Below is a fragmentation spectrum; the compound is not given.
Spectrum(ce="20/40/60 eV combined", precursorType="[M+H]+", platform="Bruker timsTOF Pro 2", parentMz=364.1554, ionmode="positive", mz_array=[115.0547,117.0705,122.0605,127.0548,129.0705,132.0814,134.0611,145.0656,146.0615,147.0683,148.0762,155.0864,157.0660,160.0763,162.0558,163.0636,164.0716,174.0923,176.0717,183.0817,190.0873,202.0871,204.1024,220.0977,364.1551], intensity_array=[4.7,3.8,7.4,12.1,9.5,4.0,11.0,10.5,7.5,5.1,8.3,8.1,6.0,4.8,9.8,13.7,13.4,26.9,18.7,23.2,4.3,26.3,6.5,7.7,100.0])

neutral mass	363.1471
precursor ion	C22H22NO4+
fragments	202.0871 C12H12NO2+, 183.0817 C13H11O+, 176.0717 C10H10NO2+, 174.0923 C11H12NO+, 163.0636 C9H9NO2+
formula	C22H21NO4
rdbe	13
groups	lactam, alcohol, benzene ring
name	6-[2-hydroxy-3-(naphthalen-2-yloxy)propoxy]-1,2,3,4-tetrahydroquinolin-2-one
smiles	O=C1CCc2cc(OCC(O)COc3ccc4ccccc4c3)ccc2N1
